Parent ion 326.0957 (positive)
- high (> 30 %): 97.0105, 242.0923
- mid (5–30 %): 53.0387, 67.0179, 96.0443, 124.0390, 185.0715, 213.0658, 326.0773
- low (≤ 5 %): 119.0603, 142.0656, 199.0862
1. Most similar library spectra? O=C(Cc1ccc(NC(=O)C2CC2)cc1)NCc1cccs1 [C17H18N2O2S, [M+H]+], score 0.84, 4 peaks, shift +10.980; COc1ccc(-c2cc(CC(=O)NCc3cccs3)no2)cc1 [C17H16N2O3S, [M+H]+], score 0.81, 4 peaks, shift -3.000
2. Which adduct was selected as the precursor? [M+H]+
3. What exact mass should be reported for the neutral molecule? 325.0885
4. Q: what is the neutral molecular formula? C17H15N3O2S
5. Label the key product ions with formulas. 242.0923 C13H12N3O2+, 213.0658 C12H9N2O2+, 97.0105 C5H5S+
6. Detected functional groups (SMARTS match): lactam, benzene ring, thiophene
7. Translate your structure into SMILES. O=C1CC(c2nc(-c3ccccc3)no2)CN1Cc1cccs1
8. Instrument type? Orbitrap ID-X
9. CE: stepped or merged NCE 15/20/60
